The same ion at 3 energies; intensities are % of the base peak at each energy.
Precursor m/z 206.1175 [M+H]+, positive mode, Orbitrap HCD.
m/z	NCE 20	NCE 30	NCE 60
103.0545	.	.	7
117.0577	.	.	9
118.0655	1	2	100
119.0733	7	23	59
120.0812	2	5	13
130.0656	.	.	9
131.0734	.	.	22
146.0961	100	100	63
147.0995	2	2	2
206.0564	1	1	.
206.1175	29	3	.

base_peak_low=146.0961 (C10H12N+); base_peak_high=118.0655 (C8H8N+)
{"formula": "C12H15NO2", "smiles": "CC(CC(=O)O)N1CCc2ccccc21"}
